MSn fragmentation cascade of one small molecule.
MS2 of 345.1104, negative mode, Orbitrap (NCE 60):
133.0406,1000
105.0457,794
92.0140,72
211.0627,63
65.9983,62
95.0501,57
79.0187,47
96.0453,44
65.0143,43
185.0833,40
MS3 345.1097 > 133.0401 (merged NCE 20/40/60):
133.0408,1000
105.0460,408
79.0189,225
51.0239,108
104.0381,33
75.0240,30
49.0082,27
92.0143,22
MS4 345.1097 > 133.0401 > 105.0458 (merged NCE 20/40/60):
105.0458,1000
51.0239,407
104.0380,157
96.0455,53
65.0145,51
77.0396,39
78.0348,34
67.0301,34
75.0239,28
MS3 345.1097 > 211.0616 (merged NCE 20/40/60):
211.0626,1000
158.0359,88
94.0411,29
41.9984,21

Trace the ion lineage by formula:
C18H13N6O2- -(C11H8N4O)-> C7H5N2O- -(CO)-> C6H5N2-
C18H13N6O2- -(C7H6N2O)-> C11H7N4O-
{"adduct": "[M-H]-", "formula": "C18H14N6O2", "smiles": "O=C(Nc1ccc(Nc2ncccn2)cc1)c1cn[nH]c1-c1ccco1"}
